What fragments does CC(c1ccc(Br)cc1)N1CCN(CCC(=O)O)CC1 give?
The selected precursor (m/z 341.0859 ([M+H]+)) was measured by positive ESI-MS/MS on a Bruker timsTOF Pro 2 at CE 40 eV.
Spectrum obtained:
S (above 30% of base peak): [182.981 [C8H8Br+] / 104.062 [C8H8+] / 99.092 [C5H11N2+]]
M (5-30%): [159.114 [C7H15N2O2+] / 103.054 [C8H7+]]
W (below 5%): [78.047 [C6H6+]]
CCS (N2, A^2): 177.3
